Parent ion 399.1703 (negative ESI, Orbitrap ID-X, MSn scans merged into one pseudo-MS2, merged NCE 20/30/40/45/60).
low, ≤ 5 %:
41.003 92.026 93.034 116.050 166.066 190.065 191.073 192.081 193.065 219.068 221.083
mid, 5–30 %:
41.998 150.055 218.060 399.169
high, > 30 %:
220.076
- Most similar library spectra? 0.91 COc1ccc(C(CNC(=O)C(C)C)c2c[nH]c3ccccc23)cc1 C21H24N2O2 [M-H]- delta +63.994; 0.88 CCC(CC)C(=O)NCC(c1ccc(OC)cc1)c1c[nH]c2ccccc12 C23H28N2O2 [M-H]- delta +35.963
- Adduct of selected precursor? [M-H]-
- Formula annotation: C25H24N2O3
- Write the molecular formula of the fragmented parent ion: C25H23N2O3-
- Assign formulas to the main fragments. 220.076 C15H10NO-, 218.060 C15H8NO-, 192.081 C14H10N-, 190.065 C14H8N-, 150.055 C8H8NO2-, 116.050 C8H6N-, 41.998 CNO-
- What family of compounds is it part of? Organoheterocyclic compounds > Indoles and derivatives
- Output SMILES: COc1ccc(C(CNC(=O)c2cccc(OC)c2)c2c[nH]c3ccccc23)cc1
